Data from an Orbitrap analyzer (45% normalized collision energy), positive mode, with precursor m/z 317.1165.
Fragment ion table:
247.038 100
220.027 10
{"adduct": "[M+H]+", "formula": "C16H17ClN4O", "fragments": "247.038 C11H8ClN4O+", "smiles": "CC(C)CCn1cnc2c(cnn2-c2cccc(Cl)c2)c1=O"}
